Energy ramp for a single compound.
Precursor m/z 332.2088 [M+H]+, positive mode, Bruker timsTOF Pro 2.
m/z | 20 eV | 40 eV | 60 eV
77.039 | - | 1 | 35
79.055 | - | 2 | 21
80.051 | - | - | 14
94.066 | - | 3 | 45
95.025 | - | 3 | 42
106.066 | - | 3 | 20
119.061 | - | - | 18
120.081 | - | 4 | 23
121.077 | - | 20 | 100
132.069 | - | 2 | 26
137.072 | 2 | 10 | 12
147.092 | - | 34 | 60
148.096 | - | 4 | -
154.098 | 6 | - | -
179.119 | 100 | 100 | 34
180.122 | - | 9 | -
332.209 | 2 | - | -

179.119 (C10H15N2O+) dominates at low energy and 121.077 (C7H9N2+) at high energy.
For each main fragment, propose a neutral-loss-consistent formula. 179.119 C10H15N2O+, 147.092 C9H11N2+, 137.072 C7H9N2O+, 132.069 C8H8N2+, 121.077 C7H9N2+, 120.081 C8H10N+, 119.061 C7H7N2+, 106.066 C7H8N+. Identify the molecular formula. C17H25N5O2. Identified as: N-[2-(2-methoxyethyl)-4,5,6,7-tetrahydro-2H-indazol-7-yl]-1-(propan-2-yl)-1H-imidazole-4-carboxamide. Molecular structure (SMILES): C(Cn1cc2c(n1)C(NC(=O)c1cn(C(C)C)cn1)CCC2)OC.
